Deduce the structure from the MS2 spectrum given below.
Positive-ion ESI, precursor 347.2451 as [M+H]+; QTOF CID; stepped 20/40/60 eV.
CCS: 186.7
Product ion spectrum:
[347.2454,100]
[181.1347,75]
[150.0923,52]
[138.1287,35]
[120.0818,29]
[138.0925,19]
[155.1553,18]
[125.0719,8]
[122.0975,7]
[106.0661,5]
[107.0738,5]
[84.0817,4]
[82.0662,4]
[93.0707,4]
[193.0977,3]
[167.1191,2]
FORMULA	C19H30N4O2
SMILES	C=C(C)CN1CCC(NC(=O)NCc2c(C)cc(C)nc2OC)CC1
